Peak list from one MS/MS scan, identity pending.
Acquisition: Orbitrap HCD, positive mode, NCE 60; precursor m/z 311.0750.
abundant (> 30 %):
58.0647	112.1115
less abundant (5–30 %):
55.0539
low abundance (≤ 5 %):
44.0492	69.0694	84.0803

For [M+H]+ the neutral molecule weighs 311.0750 - 1.0073 = 310.0677.
Allowing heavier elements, C14H19BrN2O fits at -1.1 ppm (RDBE 6).
Taking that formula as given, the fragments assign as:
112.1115 C7H14N+, loss of C7H6BrNO
58.0647 C3H8N+, loss of C11H12BrNO
55.0539 C4H7+, loss of C10H13BrN2O
44.0492 C2H6N+, loss of C12H14BrNO
It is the C14H19BrN2O compound drawn as O=C(CN1CCCCCC1)Nc1ccc(Br)cc1.
